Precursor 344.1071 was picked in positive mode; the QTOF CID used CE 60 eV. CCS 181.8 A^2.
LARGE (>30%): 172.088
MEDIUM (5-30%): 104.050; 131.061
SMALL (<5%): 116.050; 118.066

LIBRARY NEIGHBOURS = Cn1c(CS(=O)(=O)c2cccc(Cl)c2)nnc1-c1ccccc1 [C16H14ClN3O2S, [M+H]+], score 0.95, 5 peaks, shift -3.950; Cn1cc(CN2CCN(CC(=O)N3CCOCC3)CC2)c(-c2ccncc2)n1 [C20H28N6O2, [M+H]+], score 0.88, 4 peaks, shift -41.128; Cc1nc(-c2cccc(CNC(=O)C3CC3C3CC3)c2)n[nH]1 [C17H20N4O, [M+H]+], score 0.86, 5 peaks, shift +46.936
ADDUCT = [M+H]+
FORMULA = C17H17N3O3S
FRAGMENTS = 172.088 C10H10N3+
GROUPS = sulfone, methoxy, benzene ring
SMILES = c1cccc(-c2nnc(CS(=O)(=O)c3ccc(OC)cc3)n2C)c1
